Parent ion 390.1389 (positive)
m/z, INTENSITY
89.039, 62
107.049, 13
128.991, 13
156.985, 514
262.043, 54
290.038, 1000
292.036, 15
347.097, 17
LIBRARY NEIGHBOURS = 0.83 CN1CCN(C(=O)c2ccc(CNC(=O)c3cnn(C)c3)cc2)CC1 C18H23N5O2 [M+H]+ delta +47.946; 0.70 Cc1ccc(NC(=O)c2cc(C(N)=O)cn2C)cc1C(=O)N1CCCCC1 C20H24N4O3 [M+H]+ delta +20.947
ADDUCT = [M+H]+
NEUTRAL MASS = 389.1306
FORMULA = C20H21ClFN3O2
SMILES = C1CN(C(=O)c2ccc(CNC(=O)c3ccc(F)c(Cl)c3)cc2)CCN1C
INSTRUMENT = Bruker timsTOF Pro 2
COLLISION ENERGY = 40 eV
CCS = 207.7
